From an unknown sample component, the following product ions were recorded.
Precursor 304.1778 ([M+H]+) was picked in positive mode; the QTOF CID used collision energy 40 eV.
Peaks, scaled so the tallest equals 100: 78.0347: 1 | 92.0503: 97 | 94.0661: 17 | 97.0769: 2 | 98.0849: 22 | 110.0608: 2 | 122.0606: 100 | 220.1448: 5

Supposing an [M+H]+ ion, M works out to 304.1778 - 1.0073 = 303.1705 Da.
Accurate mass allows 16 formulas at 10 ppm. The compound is C15H21N5O2 (+3.3 ppm, 8 rings plus double bonds).
Peak-by-peak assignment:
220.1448 C12H18N3O+, loss of C3H4N2O
122.0606 C7H8NO+, loss of C8H14N4O
98.0849 C5H10N2+, loss of C10H12N3O2
94.0661 C6H8N+, loss of C9H14N4O2
92.0503 C6H6N+, loss of C9H16N4O2
Bond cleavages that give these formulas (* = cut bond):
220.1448 *C1CN(Cc2cccnc2OC)CCN1C
122.0606 *Cc1cccnc1OC
98.0849 *C1CN(*)CCN1C
94.0661 *Cc1cccnc1*
Confirmed: COc1ncccc1CN1CCN(C)C(c2nc(C)no2)C1 (C15H21N5O2).
Note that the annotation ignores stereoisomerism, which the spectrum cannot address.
